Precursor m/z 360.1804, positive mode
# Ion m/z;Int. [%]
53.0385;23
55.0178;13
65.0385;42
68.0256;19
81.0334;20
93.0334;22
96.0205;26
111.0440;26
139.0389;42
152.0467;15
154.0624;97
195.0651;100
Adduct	[M+H]+
Candidate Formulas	C20H25NO5 (-0.4 ppm), C16H21F4N5 (-0.5 ppm), C12H29N3O7S (+1.4 ppm), C11H27F2N7S2 (-1.7 ppm), C21H29NS2 (-2.8 ppm); 26 CHNOPSFCl formulas within 5 ppm
Formula	C20H25NO5
Fragments	195.0651 C10H11O4+; 154.0624 C8H10O3+; 152.0467 C8H8O3+
Smiles	COc1cc(C(=O)Nc2cc(C)c(O)cc2C(C)C)cc(OC)c1OC
Instrument	Orbitrap ID-X, MSn scans merged into one pseudo-MS2
Collision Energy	merged NCE 20/30/40/60
